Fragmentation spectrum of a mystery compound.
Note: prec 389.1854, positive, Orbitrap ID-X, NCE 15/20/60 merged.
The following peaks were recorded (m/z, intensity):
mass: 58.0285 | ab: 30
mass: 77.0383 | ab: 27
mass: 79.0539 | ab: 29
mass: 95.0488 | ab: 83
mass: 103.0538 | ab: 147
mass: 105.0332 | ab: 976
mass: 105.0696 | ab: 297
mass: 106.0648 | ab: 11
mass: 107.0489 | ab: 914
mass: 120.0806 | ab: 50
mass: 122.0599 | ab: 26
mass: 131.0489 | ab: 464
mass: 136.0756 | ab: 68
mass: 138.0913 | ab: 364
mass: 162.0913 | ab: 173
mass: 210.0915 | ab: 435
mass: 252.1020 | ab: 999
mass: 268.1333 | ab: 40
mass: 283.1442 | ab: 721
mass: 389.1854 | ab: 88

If [M+H]+ is correct, the neutral compound is 389.1854 - 1.0073 = 388.1781 Da.
With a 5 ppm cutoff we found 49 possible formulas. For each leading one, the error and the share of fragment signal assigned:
C19H25ClN6O +0.7 ppm, 100%
C18H25N6O2P +1.2 ppm, 100%
C24H24N2O3 -1.5 ppm, 100%
C17H21FN8O2 +2.5 ppm, 100%
Coverage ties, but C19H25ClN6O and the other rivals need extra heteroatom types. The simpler C24H24N2O3 is right (-1.5 ppm; RDBE 14).
Reading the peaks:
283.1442 C17H19N2O2+, loss of C7H6O
252.1020 C16H14NO2+, loss of C8H11NO
210.0915 C14H12NO+, loss of C10H13NO2
138.0913 C8H12NO+, loss of C16H13NO2
131.0489 C9H7O+, loss of C15H18N2O2
107.0489 C7H7O+, loss of C17H18N2O2; hydroxybenzyl
105.0332 C7H5O+, loss of C17H20N2O2; benzoyl
Q: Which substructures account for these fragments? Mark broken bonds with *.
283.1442 *NC(CC(=O)N(C)Cc1ccc(O)cc1)c1ccccc1
252.1020 *C(=O)CC(NC(=O)c1ccccc1)c1ccccc1
210.0915 *C(NC(=O)c1ccccc1)c1ccccc1
138.0913 *N(C)Cc1ccc(O)cc1
Final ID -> CN(Cc1ccc(O)cc1)C(=O)CC(NC(=O)c1ccccc1)c1ccccc1 | C24H24N2O3
